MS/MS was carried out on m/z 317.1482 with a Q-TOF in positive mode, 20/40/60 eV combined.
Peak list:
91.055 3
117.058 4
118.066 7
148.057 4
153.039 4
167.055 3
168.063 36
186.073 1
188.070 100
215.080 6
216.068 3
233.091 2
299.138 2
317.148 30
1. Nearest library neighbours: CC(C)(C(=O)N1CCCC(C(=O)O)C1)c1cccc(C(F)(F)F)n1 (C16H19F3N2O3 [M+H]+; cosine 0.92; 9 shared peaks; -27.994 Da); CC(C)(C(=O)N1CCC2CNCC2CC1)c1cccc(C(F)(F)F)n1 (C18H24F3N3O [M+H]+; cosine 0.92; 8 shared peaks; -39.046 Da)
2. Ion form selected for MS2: [M+H]+
3. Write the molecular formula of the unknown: C15H19F3N2O2
4. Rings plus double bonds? 6
5. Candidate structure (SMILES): CC(C)(C(=O)NC1CC(CO)C1)c1cccc(C(F)(F)F)n1
